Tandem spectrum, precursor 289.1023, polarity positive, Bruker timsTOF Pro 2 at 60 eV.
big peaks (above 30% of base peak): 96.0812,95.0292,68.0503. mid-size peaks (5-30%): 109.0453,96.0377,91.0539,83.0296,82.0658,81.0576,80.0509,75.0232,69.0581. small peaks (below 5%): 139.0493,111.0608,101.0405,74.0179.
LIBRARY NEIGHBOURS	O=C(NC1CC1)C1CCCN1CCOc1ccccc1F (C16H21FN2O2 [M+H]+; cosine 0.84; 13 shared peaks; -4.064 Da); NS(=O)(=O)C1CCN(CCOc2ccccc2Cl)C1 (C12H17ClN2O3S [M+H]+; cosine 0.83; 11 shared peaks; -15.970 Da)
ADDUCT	[M+H]+
NEUTRAL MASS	288.0944
FORMULA	C12H17FN2O3S
PRECURSOR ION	C12H18FN2O3S+
FRAGMENTS	109.0453 C7H6F+, 96.0812 C6H10N+, 95.0292 C6H4F+, 91.0539 C7H7+, 68.0503 C4H6N+
NAME	1-[2-(4-fluorophenoxy)ethyl]pyrrolidine-3-sulfonamide
SMILES	NS(=O)(=O)C1CCN(CCOc2ccc(F)cc2)C1
